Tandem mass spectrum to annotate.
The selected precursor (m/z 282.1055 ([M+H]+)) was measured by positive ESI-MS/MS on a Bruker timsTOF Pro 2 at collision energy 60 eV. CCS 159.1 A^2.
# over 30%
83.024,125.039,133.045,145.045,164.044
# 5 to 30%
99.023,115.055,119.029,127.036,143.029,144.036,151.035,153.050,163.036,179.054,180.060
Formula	C13H13F2N3O2
Groups	alcohol; benzene ring; pyrrolidine; aryl fluoride
Smiles	Cc1nnc(N2CC(O)CC2c2ccc(F)c(F)c2)o1
